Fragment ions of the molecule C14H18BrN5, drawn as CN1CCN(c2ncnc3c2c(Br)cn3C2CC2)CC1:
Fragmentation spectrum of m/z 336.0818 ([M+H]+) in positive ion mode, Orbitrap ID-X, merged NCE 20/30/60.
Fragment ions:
strong (>30%): 199.0979 237.9851 279.0243
medium (5-30%): 84.0807 159.0665 238.9930 336.0822
weak (<5%): 44.0495 160.0743 173.0822 174.0902 185.0822
